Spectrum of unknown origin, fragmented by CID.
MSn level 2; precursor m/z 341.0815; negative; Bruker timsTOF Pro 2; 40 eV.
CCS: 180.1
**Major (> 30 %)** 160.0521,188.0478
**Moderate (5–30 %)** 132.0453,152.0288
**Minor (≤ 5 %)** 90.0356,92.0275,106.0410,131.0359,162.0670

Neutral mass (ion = [M-H]-): 341.0815 + 1.0073 = 342.0888 Da.
Elemental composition C17H15ClN4O2 (+1.2 ppm, RDBE 12), picked from 103 formulas within 10 ppm.
Key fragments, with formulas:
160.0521 C8H6N3O-, loss of C9H8ClNO
152.0288 C8H7ClN-, loss of C9H7N3O2
132.0453 C8H6NO-, loss of C9H8ClN3O
Cleaved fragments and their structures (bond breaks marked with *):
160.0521 *Cc1c(C)[nH]c2ccnn2c1=O
152.0288 *N1CCc2ccc(Cl)cc21
Record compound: 6-[2-(6-chloro-2,3-dihydro-1H-indol-1-yl)-2-oxoethyl]-5-methyl-4H,7H-pyrazolo[1,5-a]pyrimidin-7-one [C17H15ClN4O2] Cc1[nH]c2ccnn2c(=O)c1CC(=O)N1CCc2ccc(Cl)cc21
